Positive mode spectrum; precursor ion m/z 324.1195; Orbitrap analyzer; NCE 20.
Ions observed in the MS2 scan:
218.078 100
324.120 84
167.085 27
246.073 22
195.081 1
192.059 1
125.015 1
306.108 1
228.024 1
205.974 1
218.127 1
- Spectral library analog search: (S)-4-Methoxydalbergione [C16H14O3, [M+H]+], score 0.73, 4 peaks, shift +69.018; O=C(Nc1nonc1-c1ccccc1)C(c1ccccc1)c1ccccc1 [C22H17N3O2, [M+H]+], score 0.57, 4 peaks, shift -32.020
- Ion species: [M+H]+
- Monoisotopic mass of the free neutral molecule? 323.1122
- So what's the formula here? C20H15F2NO
- Peak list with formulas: 246.073 C14H10F2NO+; 218.078 C13H10F2N+; 167.085 C13H11+
- Which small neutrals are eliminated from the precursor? C6H6 (benzene) to 246.073
- In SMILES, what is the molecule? O=C(Nc1c(F)cccc1F)C(c1ccccc1)c1ccccc1
- Which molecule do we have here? N-(2,6-difluorophenyl)-2,2-diphenylacetamide
